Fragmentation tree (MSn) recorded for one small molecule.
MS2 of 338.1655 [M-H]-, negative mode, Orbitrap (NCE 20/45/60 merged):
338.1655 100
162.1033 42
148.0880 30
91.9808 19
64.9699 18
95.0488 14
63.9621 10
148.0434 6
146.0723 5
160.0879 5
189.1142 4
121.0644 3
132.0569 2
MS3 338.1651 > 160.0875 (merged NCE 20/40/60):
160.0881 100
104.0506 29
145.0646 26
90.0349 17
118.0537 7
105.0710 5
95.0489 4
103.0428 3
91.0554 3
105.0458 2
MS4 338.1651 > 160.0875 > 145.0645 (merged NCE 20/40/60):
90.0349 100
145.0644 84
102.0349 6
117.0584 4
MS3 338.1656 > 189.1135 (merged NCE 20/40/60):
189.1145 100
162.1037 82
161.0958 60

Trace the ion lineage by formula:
C15H24N5O2S- -(C6H14N2O2S)-> C9H10N3- -(CH3)-> C8H7N3-
C15H24N5O2S- -(C5H11NO2S)-> C10H13N4-
Based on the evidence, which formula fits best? C15H25N5O2S. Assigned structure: C1(c2n[nH]c(C)n2)CN(S(=O)(=O)N2CCCCC2)CC1C1CC1.
